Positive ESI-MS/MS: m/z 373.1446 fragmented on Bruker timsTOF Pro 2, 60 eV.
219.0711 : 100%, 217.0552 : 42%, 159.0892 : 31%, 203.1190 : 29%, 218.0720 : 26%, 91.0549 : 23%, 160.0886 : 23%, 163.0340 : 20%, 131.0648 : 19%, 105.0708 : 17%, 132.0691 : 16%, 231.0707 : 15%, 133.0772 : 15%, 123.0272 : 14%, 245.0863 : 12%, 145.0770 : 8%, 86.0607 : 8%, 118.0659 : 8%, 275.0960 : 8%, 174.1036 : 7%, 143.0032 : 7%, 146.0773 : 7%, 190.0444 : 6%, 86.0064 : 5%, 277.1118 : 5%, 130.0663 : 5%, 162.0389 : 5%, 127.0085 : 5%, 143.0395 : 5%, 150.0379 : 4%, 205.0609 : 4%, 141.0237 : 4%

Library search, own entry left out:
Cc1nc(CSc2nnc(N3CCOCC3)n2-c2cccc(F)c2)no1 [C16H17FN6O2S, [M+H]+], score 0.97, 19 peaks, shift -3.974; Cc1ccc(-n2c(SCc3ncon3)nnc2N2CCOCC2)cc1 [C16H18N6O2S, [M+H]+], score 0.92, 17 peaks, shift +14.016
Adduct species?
[M+H]+
State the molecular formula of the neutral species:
C17H20N6O2S
Assign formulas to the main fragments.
219.0711 C10H11N4S+; 217.0552 C10H9N4S+; 91.0549 C7H7+
What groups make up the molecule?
thioether, benzene ring, morpholine
Molecular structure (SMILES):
Cc1nc(CSc2nnc(N3CCOCC3)n2-c2ccccc2C)no1
